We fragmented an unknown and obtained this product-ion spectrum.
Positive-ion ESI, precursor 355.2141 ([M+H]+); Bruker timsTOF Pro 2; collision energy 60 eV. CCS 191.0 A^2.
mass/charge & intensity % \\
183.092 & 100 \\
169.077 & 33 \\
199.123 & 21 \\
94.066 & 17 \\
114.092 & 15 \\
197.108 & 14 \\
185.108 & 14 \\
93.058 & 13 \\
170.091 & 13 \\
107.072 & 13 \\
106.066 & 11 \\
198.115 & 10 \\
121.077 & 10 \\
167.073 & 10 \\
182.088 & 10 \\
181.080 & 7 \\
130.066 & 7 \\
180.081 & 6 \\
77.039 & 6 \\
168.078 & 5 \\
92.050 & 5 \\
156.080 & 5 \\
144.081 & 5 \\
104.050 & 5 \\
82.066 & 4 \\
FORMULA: C20H26N4O2
GROUPS: amide, methoxy, tertiary amine, aniline nitrogen, benzene ring, pyridine, pyrrolidine
SMILES: c1(CN2CCCC2(COC)C(N)=O)ccc(N(C)c2ccccc2)nc1
